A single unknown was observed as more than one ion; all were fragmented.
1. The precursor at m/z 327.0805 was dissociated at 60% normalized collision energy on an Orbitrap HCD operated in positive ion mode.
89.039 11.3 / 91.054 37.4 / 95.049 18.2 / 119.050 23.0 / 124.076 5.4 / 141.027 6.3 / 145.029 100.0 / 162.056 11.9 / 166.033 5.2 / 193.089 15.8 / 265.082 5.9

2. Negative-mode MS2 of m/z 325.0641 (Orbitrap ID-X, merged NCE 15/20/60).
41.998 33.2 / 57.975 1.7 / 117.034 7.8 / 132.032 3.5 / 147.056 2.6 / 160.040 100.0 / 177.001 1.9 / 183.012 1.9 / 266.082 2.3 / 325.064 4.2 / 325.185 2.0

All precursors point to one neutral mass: 326.0732 from 327.0805 as [M+H]+, 326.0714 from 325.0641 as [M-H]-.
Q: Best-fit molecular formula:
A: C17H14N2O3S
Q: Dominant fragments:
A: from the [M+H]+ precursor, 162.056 C9H8NO2+, 145.029 C9H5O2+, 119.050 C8H7O+, 95.049 C6H7O+, 91.054 C7H7+
Q: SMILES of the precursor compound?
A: C(=O)(NC(=S)Nc1cccc(OC)c1)c1cc2ccccc2o1
Q: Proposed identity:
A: N-[(3-methoxyphenyl)carbamothioyl]-1-benzofuran-2-carboxamide
